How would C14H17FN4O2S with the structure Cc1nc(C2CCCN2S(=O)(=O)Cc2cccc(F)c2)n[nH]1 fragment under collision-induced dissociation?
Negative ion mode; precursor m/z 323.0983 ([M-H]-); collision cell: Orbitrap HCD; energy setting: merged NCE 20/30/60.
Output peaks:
# intense (>30%)
122.0717 [C6H8N3-] / 151.0983 [C7H11N4-] / 323.0992
# moderate (5-30%)
78.9727 [HNO2S-] / 82.0405 [C3H4N3-] / 109.0454 [C7H6F-] / 173.0077 [C7H6FO2S-] / 188.0182 [C7H7FNO2S-] / 259.1364
# faint (<5%)
41.0140 / 63.9619 [O2S-] / 95.0296 [C6H4F-] / 121.0639 [C6H7N3-] / 134.0719 [C7H8N3-] / 190.0784
